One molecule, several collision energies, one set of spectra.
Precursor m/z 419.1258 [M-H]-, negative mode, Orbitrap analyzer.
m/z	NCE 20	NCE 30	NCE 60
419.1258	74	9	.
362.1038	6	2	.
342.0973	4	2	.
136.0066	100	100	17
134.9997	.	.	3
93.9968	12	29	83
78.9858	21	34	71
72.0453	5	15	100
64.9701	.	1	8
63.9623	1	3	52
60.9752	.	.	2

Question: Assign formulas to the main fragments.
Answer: 93.9968 CH4NO2S-; 78.9858 CH3O2S-; 72.0453 C3H6NO-; 63.9623 O2S-
Question: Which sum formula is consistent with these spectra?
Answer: C18H23F3N2O4S
Question: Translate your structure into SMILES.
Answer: CNC(=O)CS(=O)(=O)C1CCN(C(=O)CCc2ccc(C(F)(F)F)cc2)CC1
